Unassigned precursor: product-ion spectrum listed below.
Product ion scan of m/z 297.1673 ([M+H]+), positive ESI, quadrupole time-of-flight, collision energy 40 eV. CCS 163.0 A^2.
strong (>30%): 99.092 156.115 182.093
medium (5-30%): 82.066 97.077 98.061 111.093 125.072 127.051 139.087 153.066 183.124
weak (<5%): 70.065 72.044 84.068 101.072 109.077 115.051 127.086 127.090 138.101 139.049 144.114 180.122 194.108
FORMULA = C12H20N6O3
RDBE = 6
SMILES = C1CN(Cc2noc(C)n2)CCN1C(=O)CNC(=O)NC
